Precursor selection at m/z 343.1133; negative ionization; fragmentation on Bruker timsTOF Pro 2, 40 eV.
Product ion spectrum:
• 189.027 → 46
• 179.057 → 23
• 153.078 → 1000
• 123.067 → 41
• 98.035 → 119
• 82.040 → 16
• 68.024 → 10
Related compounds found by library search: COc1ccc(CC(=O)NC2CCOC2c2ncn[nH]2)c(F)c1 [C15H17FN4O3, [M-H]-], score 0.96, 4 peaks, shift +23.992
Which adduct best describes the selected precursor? [M-H]-
Possible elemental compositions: C12H26Cl2N4OS (+0.4 ppm), C13H15F3N6O2 (-0.8 ppm), C16H22F2N2S2 (+3.9 ppm), C12H25FN2O4S2 (-9.9 ppm); 79 CHNOPSFCl formulas within 10 ppm
What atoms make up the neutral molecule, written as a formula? C13H15F3N6O2
Report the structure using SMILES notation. Cc1cn(CC(=O)NC2CCOC2c2ncn[nH]2)nc1C(F)(F)F
Identify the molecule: 2-[4-methyl-3-(trifluoromethyl)-1H-pyrazol-1-yl]-N-[(2R,3S)-2-(1H-1,2,4-triazol-5-yl)oxolan-3-yl]acetamide
